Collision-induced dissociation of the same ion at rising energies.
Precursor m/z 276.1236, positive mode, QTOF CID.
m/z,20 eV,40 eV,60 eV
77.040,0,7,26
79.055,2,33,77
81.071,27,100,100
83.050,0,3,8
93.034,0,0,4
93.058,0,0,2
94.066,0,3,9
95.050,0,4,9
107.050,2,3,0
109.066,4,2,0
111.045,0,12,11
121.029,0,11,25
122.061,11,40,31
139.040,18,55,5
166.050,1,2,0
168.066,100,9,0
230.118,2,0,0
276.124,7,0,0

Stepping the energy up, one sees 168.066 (C8H10NO3+) lose its lead to 81.071 (C6H9+).
adduct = [M+H]+
fragments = 168.066 C8H10NO3+, 139.040 C7H7O3+, 122.061 C7H8NO+, 121.029 C7H5O2+, 111.045 C6H7O2+, 81.071 C6H9+, 79.055 C6H7+, 77.040 C6H5+
formula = C15H17NO4
smiles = O=C(O)C1c2ccoc2CCN1C(=O)C1CC2CC2C1
